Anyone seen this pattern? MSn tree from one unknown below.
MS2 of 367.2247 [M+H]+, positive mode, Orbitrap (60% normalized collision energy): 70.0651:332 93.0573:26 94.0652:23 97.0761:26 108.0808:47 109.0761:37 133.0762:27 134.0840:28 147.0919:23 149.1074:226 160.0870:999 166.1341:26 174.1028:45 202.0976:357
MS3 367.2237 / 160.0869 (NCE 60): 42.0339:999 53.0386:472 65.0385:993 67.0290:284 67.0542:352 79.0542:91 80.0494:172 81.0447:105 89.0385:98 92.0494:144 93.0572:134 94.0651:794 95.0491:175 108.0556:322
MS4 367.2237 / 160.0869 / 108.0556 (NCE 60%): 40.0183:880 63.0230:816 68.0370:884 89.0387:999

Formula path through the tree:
C20H27N6O+, minus C11H17N3O gives C9H10N3+, minus C4H4 gives C5H6N3+
formula: C20H26N6O
smiles: Cc1nc2ccnn2c(C)c1CCC(=O)N1CCCC1c1c(C)n[nH]c1C
